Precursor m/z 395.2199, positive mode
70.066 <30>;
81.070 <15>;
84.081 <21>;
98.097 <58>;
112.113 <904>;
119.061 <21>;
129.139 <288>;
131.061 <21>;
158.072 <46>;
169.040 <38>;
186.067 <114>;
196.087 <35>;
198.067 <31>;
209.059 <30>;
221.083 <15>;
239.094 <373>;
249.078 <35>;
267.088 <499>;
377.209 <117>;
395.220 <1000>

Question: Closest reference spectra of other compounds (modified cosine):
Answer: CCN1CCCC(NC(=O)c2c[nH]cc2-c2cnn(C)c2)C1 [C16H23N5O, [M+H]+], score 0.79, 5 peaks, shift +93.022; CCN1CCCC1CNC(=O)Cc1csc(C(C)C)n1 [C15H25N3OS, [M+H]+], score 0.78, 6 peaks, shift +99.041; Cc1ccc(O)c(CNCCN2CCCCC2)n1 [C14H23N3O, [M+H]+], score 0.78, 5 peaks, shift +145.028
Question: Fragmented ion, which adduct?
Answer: [M+H]+
Question: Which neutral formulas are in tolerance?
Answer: C18H27FN6O3 (-0.6 ppm), C21H26N6O2 (+2.3 ppm), C18H30ClF3N4 (+3.8 ppm), C16H27ClN10 (+4.5 ppm), C29H27F (+7.5 ppm); 65 CHNOPSFCl formulas within 10 ppm
Question: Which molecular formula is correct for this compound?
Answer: C21H26N6O2
Question: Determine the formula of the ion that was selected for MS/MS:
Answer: C21H27N6O2+
Question: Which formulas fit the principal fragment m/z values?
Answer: 377.209 C21H25N6O+; 267.088 C14H11N4O2+; 249.078 C14H9N4O+; 239.094 C13H11N4O+; 129.139 C7H17N2+; 112.113 C7H14N+; 98.097 C6H12N+
Question: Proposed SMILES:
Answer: CC1CCC(CNC(=O)CCc2nc3c(cnn3-c3ccccc3)c(=O)[nH]2)N1C
Question: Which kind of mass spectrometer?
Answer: Bruker timsTOF Pro 2
Question: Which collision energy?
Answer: stepped 20/40/60 eV
Question: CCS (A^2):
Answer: 188.4
